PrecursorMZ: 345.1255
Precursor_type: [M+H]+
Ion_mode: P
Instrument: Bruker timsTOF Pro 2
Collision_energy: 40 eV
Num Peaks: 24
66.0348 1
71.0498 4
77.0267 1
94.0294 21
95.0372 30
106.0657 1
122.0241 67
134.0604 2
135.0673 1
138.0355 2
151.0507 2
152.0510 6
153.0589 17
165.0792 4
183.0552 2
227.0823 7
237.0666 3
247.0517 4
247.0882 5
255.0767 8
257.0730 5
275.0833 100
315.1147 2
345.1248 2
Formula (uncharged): C18H17FN2O4
Functional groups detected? amide; benzene ring; pyridine; aryl fluoride
Resolved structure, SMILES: O=C(c1ccnc(OC2CCOC2)c1)N1CCOc2cccc(F)c21
